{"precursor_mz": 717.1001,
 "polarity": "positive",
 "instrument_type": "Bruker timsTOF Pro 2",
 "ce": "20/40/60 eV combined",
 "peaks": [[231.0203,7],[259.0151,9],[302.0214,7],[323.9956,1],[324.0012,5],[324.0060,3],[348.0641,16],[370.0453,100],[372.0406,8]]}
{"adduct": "[2M+Na]+", "neutral_mass": "347.0551", "formula": "C13H12F3N3O3S"}
